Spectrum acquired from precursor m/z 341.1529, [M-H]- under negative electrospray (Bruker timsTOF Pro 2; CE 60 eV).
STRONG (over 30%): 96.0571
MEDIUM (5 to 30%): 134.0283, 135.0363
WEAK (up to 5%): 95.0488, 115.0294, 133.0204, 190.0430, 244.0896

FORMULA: C17H19FN6O
GROUPS: amide; benzene ring; piperidine; imidazole; aryl fluoride
SMILES: Cc1nc(C)n(C2CCCN(C(=O)c3cc(F)cc4[nH]cnc34)C2)n1
NAME: 4-[3-(3,5-dimethyl-1H-1,2,4-triazol-1-yl)piperidine-1-carbonyl]-6-fluoro-1H-1,3-benzodiazole
